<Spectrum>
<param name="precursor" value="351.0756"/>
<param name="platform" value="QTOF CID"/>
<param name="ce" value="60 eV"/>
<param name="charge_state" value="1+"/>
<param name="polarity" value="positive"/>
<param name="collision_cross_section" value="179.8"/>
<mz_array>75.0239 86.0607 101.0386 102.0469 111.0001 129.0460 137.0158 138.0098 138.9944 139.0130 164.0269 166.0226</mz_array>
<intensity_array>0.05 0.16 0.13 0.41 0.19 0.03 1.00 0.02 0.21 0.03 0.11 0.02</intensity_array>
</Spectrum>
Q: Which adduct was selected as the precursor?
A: [M+H]+
Q: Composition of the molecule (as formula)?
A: C16H15ClN2O5
Q: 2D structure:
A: O=C(O)C1CN(C(=O)Cc2coc(-c3ccc(Cl)cc3)n2)CCO1
